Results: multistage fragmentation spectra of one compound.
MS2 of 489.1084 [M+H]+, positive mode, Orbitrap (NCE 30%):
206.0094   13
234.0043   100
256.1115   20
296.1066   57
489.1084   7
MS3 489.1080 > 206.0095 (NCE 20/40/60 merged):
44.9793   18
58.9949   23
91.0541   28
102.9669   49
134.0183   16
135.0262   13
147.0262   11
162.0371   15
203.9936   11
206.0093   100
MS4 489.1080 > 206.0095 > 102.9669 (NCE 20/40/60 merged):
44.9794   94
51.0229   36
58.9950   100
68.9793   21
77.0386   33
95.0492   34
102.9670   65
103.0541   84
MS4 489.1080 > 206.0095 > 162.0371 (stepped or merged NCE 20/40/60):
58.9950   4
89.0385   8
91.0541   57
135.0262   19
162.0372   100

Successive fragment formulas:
C22H25N4O3S3+ -(C12H17N3O3S)-> C10H8NS2+ -(CS)-> C9H8NS+
- Formula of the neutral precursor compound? C22H24N4O3S3
- Give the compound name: N-{2-[4-(methylsulfonyl)-1-piperazinyl]phenyl}-2-[(4-phenyl-1,3-thiazol-2-yl)sulfanyl]acetamide
- What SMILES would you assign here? CS(=O)(=O)N1CCN(c2ccccc2NC(=O)CSc2nc(-c3ccccc3)cs2)CC1
